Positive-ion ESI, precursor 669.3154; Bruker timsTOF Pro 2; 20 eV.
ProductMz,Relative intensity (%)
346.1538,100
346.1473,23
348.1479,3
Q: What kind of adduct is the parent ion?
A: [2M+Na]+
Q: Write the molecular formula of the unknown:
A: C19H21N3O2
